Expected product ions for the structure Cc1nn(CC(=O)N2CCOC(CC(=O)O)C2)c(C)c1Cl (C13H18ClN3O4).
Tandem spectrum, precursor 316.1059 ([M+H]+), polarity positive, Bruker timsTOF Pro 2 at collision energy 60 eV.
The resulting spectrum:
- dominant (over 30%): 143.0377 [C6H8ClN2+]
- intermediate (5 to 30%): 74.9995; 77.0388; 79.0547; 80.0498 [C5H6N+]; 81.0576 [C5H7N+]; 85.0286 [C4H5O2+]; 86.0606 [C4H8NO+]; 102.0108; 107.0603 [C6H7N2+]; 108.0684 [C6H8N2+]; 116.0268
- minor (up to 5%): 98.0601 [C5H8NO+]
CCS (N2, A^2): 168.9
